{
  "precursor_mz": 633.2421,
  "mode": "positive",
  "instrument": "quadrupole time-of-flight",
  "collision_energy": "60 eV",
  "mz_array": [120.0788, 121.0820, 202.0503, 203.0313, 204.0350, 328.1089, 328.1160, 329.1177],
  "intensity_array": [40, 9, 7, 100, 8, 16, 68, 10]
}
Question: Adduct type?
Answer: [2M+Na]+
Question: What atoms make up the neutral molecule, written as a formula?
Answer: C16H19NO5
Question: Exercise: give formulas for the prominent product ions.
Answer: 328.1160 C16H19NNaO5+; 203.0313 C9H8NaO4+; 202.0503 C11H8NO3+; 120.0788 C6H11NNa+
Question: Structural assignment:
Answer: N(C(=O)C1COc2ccccc2O1)C1(C(=O)O)CCCCC1
